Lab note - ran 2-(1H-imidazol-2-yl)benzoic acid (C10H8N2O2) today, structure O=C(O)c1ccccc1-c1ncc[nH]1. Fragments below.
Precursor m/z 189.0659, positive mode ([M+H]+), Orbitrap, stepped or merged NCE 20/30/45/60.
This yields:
above 30% of base peak: [171.0552]
5-30%: [116.0493,130.0399,142.0525,143.0603,161.0709,189.0658]
below 5%: [120.0443]
